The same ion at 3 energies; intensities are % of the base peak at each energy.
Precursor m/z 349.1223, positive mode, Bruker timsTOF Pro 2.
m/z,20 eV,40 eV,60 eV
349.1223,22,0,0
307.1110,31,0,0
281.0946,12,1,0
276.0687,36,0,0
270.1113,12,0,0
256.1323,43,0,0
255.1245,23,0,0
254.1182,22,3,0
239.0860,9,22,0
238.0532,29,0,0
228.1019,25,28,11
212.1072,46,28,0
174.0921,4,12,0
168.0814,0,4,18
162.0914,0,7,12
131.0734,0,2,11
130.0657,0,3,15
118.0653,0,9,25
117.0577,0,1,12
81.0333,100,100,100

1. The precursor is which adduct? [M+H]+
2. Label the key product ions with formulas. 307.1110 C15H19N2O3S+, 281.0946 C13H17N2O3S+, 276.0687 C14H14NO3S+, 239.0860 C11H15N2O2S+, 238.0532 C11H12NO3S+, 174.0921 C11H12NO+, 162.0914 C10H12NO+, 131.0734 C9H9N+
3. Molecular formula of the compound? C17H20N2O4S
4. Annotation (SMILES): CC(=O)N1c2ccc(S(=O)(=O)N(C)Cc3ccoc3)cc2CC1C
